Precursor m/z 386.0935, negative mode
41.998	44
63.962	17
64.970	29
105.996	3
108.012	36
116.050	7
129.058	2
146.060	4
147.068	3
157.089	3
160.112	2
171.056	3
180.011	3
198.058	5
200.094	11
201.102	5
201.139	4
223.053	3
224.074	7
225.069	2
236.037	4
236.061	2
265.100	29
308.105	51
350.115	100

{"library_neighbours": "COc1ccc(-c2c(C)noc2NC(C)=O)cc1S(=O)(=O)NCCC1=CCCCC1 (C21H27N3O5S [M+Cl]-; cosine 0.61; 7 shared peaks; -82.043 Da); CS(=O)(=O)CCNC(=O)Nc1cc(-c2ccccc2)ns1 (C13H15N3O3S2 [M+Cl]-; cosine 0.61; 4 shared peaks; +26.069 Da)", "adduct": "[M+Cl]-", "formula": "C16H21N3O4S", "fragments": "350.115 C16H20N3O4S-, 108.012 C2H6NO2S-, 41.998 CNO-", "neutral_losses": "ClH (hydrogen chloride) to 350.115", "smiles": "c1(-c2c(CC)noc2NC(C)=O)ccc(C)c(S(=O)(=O)NCC)c1", "name": "N-{3-ETHYL-4-[3-(ETHYLSULFAMOYL)-4-METHYLPHENYL]-1,2-OXAZOL-5-YL}ACETAMIDE", "instrument": "Orbitrap ID-X, MSn scans merged into one pseudo-MS2", "collision_energy": "merged NCE 15/20/40/60"}
